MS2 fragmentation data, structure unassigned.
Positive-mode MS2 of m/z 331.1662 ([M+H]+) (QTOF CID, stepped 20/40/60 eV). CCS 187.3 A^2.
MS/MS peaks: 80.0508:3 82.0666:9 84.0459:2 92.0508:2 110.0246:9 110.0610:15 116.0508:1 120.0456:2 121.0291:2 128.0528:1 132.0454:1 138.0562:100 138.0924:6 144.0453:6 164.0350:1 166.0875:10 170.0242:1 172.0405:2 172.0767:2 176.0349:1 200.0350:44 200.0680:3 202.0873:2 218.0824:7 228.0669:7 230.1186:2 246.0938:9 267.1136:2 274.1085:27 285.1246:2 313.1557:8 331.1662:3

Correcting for [M+H]+, the parent compound comes out at 331.1662 - 1.0073 = 330.1589 Da.
Candidates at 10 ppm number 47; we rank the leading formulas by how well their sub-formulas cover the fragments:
C18H22N2O4 +2.9 ppm, 91%
C13H23ClN6O2 +5.5 ppm, 86%
C12H23N6O3P +6.1 ppm, 86%
Final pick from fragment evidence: C18H22N2O4, at +2.9 ppm, RDBE 9.
Fragment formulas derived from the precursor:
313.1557 C18H21N2O3+, loss of water (H2O)
274.1085 C15H16NO4+, loss of C3H7N
228.0669 C13H10NO3+, loss of C5H13NO
218.0824 C12H12NO3+, loss of C6H11NO
166.0875 C9H12NO2+, loss of C9H11NO2
144.0453 C9H6NO+, loss of C9H17NO3
138.0562 C7H8NO2+, loss of C11H15NO2
110.0610 C6H8NO+, loss of C12H15NO3
82.0666 C5H8N+, loss of C13H15NO4
Hence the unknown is CCOC(=O)c1cccc(NC(=O)C2(C(=O)NC3CC3)CCC2)c1, corresponding to C18H22N2O4.
